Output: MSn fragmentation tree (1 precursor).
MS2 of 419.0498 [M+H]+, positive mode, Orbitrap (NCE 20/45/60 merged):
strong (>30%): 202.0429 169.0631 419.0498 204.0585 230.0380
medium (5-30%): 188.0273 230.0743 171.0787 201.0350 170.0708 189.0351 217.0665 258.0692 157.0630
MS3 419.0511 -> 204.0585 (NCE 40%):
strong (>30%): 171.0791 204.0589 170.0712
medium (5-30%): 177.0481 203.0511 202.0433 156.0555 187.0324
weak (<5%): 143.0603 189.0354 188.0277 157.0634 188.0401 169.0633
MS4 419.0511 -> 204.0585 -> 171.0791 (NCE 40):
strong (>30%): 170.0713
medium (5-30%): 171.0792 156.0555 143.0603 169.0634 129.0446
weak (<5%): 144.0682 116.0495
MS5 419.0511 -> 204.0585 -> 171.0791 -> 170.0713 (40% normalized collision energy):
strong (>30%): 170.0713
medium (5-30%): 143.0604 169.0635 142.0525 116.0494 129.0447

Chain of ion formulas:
C19H17Cl2N4OS+ -(C9H7Cl2NO)-> C10H10N3S+ -(HS)-> C10H9N3+ -(H)-> C10H8N3+
So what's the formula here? C19H16Cl2N4OS. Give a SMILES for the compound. N#Cc1cc2c(nc1SCC(=O)Nc1cc(Cl)ccc1Cl)C1CCN2CC1.
